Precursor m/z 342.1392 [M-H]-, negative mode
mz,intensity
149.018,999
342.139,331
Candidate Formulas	C17H21N5OS (-0.6 ppm), C16H25NO5S (+3.3 ppm), C9H20ClF2N9O (+5.1 ppm), C9H17F4N9O (-8.0 ppm); 48 CHNOPSFCl formulas within 10 ppm
Formula	C17H21N5OS
Fragments	149.018 C7H5N2S-
Groups	urea, benzene ring, imidazole, thiazole
Smiles	N(C(=O)Nc1nc2ccccc2s1)C(Cn1ccnc1)C(C)(C)C
Name	1-(1,3-benzothiazol-2-yl)-3-[1-(1H-imidazol-1-yl)-3,3-dimethylbutan-2-yl]urea
Instrument	Bruker timsTOF Pro 2
Collision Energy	20 eV
Ccs	196.1
